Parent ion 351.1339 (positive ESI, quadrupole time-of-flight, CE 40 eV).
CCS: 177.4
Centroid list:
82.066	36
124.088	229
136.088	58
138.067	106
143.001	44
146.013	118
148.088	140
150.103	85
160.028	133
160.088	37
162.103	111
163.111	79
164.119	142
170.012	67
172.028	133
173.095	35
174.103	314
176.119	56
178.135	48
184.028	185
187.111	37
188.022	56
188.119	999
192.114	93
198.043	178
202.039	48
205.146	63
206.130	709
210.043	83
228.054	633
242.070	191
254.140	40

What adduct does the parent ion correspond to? [M+H]+. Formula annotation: C15H19ClN6O2. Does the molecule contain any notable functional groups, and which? methoxy; aniline nitrogen; pyrimidine; aryl chloride. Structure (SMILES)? COc1ncc(Cl)c(NCC2CCC(c3nc(C4CC4)n[nH]3)O2)n1. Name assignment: 5-chloro-N-{[(2R,5S)-5-(3-cyclopropyl-1H-1,2,4-triazol-5-yl)oxolan-2-yl]methyl}-2-methoxypyrimidin-4-amine.
